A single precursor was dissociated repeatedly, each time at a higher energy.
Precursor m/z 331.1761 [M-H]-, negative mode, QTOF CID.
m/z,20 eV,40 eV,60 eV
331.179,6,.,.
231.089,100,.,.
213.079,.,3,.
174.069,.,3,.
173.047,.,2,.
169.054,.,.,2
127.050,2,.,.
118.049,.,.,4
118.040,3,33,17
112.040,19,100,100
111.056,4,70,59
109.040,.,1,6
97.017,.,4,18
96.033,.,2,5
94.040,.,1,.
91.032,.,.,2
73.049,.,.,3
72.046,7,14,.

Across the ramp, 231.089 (C11H11N4O2-) is the base peak at the low end and 112.040 (C5H6NO2-) at the high end.
{"formula": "C17H24N4O3", "smiles": "CN(Cc1nc(-c2cccnc2)no1)C(=O)CC(O)CC(C)(C)C"}
